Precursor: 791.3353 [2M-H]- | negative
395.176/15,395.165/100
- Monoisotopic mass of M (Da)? 396.1719
- what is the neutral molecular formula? C19H28N2O5S
- Which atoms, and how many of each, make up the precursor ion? C38H55N4O10S2-
- Instrument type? Bruker timsTOF Pro 2
- Which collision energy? 20 eV
- CCS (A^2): 278.6
